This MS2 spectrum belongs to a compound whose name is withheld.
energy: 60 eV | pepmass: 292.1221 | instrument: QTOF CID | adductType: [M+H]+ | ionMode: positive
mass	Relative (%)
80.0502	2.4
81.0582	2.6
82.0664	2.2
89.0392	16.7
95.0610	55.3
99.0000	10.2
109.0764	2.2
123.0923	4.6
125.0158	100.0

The [M+H]+ assignment implies a neutral mass of 292.1221 - 1.0073 = 291.1148 Da.
Of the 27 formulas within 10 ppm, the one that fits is C15H18ClN3O (+3.4 ppm, RDBE 8).
Diagnostic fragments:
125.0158 C7H6Cl+, loss of C8H13N3O; chlorobenzyl
123.0923 C7H11N2+, loss of C8H8ClNO
95.0610 C5H7N2+, loss of C10H12ClNO
89.0392 C7H5+, loss of C8H14ClN3O
Interpreted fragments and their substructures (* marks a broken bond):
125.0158 *Cc1ccc(Cl)cc1
123.0923 *CCCc1cnn(C)c1
95.0610 *Cc1cnn(C)c1
89.0392 *Cc1ccc(*)cc1
These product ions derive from Cn1cc(CCCNC(=O)Cc2ccc(Cl)cc2)cn1, molecular formula C15H18ClN3O.
